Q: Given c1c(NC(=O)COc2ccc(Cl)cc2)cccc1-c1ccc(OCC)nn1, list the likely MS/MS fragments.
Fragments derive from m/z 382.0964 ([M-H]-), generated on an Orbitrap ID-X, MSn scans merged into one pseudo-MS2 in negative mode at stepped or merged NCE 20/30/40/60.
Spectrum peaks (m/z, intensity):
> 30 %: 126.996 [C6H4ClO-], 324.091 [C18H15ClN3O-], 215.082, 296.059. 5–30 %: 117.035 [C8H5O-], 226.043, 382.096 [C20H17ClN3O3-], 187.051, 130.042, 239.051, 267.045, 158.037 [C7H9ClNO-]. ≤ 5 %: 266.038, 41.003 [C2HO-], 186.043, 224.027, 214.098 [C12H12N3O-], 238.043, 294.044, 185.059 [C10H7N3O-].
